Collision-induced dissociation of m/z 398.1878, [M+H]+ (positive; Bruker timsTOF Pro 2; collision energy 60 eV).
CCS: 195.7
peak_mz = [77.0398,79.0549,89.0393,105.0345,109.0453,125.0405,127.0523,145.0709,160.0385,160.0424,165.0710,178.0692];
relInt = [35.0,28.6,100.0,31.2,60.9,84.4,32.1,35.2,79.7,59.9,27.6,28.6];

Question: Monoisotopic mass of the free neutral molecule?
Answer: 397.1802
Question: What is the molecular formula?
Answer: C22H24FN3O3
Question: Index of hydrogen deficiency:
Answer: 12
Question: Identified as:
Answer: N-cyclopropyl-3-({[(9-fluoro-2,3,4,5-tetrahydro-1-benzoxepin-5-yl)carbamoyl]amino}methyl)benzamide
Question: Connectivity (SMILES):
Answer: O=C(NCc1cccc(C(=O)NC2CC2)c1)NC1CCCOc2c(F)cccc21
